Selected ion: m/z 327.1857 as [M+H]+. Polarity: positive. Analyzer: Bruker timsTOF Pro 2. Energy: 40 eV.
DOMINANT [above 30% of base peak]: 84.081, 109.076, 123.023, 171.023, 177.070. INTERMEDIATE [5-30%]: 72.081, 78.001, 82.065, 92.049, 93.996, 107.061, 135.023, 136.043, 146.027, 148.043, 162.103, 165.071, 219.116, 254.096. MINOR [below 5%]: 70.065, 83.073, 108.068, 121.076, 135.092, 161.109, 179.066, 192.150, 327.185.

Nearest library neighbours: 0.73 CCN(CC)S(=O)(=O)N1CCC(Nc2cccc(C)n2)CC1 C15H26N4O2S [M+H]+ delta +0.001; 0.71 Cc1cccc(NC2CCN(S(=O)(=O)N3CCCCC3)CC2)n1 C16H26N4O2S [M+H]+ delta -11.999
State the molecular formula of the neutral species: C15H26N4O2S
Elemental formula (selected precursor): C15H27N4O2S+
Major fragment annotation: 109.076 C6H9N2+; 93.996 CH4NO2S+; 84.081 C5H10N+
Is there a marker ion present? 84.081 = tetrahydropyridinium (piperidine type)
Best-matching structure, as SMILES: Cc1cccc(NC2CCN(S(=O)(=O)N(C)C(C)C)CC2)n1
